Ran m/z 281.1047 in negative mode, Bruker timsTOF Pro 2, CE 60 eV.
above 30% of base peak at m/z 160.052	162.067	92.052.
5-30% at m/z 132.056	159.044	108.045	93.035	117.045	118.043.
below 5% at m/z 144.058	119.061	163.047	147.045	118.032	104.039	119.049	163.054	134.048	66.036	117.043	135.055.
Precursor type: [M-H]-. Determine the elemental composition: C15H14N4O2. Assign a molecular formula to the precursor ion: C15H13N4O2-. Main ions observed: 162.067 C8H8N3O-; 160.052 C8H6N3O-; 144.058 C8H6N3-; 132.056 C7H6N3-; 119.061 C7H7N2-; 117.045 C7H5N2-; 108.045 C6H6NO-; 92.052 C6H6N-. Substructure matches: amide, pyridine, furan, pyrimidine. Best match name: N-{5,6-dimethylfuro[2,3-d]pyrimidin-4-yl}-2-methylpyridine-3-carboxamide. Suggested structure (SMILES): Cc1ncccc1C(=O)Nc1ncnc2oc(C)c(C)c12.
